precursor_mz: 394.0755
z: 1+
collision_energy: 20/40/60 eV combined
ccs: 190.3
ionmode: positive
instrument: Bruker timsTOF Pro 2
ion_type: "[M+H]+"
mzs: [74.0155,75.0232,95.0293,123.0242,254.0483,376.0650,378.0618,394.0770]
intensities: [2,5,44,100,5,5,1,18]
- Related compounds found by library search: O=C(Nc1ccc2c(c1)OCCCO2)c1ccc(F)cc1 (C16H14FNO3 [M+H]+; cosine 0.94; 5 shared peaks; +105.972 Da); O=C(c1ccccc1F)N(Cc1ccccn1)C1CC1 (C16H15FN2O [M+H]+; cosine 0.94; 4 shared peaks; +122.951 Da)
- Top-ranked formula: C21H13ClFN3O2
- Which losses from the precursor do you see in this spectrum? H2O (water) to 376.0650
- Structure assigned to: N-[4-chloro-2-(3-hydroxyquinoxalin-2-yl)phenyl]-2-fluorobenzamide
- Predicted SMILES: O=C(Nc1ccc(Cl)cc1-c1nc2ccccc2nc1O)c1ccccc1F
